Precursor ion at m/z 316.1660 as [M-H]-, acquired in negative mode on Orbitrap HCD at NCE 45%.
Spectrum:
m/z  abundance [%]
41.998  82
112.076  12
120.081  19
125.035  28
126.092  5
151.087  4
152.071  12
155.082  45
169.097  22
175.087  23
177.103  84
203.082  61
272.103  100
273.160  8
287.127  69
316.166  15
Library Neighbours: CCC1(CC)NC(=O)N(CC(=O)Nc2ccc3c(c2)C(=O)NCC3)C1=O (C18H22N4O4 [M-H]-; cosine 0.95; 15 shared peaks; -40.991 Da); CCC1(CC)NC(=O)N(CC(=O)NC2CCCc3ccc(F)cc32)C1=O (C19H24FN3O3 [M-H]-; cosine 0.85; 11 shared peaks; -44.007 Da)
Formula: C17H23N3O3
Diagnostic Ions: 41.998 = cyanate
Smiles: CCC1(CC)NC(=O)N(CC(=O)Nc2cc(C)cc(C)c2)C1=O
